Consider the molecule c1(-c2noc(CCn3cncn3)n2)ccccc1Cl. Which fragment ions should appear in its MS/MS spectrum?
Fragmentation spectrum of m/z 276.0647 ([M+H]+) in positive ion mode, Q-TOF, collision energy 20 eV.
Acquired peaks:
DOMINANT (over 30%) at m/z 124.051, 165.022 [C8H6ClN2+], 179.001 [C8H4ClN2O+], 207.032 [C10H8ClN2O+], 276.065 [C12H11ClN5O+].
INTERMEDIATE (5 to 30%) at m/z 70.040 [C2H4N3+].
MINOR (up to 5%) at m/z 205.028, 222.056.
